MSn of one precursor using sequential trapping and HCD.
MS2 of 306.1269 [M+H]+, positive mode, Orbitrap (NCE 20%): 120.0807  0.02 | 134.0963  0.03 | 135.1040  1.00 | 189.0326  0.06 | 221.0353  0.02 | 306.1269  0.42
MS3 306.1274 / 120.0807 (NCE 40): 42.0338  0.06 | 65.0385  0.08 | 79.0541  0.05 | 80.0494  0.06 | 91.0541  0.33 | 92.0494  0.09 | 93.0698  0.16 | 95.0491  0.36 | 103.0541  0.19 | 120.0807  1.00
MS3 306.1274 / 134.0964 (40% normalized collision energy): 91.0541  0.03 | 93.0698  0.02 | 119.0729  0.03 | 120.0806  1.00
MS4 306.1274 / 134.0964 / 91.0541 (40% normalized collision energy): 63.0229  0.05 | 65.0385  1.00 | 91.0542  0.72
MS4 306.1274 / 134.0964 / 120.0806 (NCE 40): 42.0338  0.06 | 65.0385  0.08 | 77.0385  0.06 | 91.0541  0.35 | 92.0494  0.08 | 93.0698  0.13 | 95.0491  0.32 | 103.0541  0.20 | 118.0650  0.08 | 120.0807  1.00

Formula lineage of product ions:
C15H20N3O2S+, minus C7H10N2O2S gives C8H10N+
C15H20N3O2S+, minus C6H8N2O2S gives C9H12N+, minus C2H5N gives C7H7+
C15H20N3O2S+, minus C6H8N2O2S gives C9H12N+, minus CH2 gives C8H10N+
Formula	C15H19N3O2S
Smiles	CCc1cccc(C)c1NS(=O)(=O)c1cnc2n1CCC2
